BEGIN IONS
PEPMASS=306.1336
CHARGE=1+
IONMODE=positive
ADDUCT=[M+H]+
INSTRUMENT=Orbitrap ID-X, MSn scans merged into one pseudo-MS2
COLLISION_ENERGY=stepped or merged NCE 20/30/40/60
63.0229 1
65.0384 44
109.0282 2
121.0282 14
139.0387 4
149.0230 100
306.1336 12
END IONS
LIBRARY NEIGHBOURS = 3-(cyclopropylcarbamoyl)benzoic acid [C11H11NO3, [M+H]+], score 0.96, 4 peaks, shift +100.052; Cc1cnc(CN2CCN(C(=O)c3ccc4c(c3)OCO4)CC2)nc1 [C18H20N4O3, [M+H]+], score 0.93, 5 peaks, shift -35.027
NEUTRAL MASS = 305.1263
CANDIDATE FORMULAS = C16H19NO5 (0.0 ppm), C12H15F4N5 (-0.1 ppm), C9H22ClF2N5S (+3.5 ppm); 16 CHNOPSFCl formulas within 5 ppm
FORMULA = C16H19NO5
SMILES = CCOC(=O)C1CCN(C(=O)c2ccc3c(c2)OCO3)CC1
